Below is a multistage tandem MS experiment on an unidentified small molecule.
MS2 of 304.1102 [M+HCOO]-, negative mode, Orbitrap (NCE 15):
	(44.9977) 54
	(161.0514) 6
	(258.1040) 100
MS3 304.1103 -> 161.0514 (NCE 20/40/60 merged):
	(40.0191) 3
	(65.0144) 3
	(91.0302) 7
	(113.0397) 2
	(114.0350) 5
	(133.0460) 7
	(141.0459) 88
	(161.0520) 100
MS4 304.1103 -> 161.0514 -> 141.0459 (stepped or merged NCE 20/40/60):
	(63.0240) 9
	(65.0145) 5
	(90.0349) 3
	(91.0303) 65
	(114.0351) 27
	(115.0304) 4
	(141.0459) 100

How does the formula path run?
C15H15FN3O3- -(C6H9NO3)-> C9H6FN2- -(FH)-> C9H5N2-
{"formula": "C14H14FN3O", "smiles": "O=C(NCC1CC1)c1cc(-c2ccn[nH]2)ccc1F"}
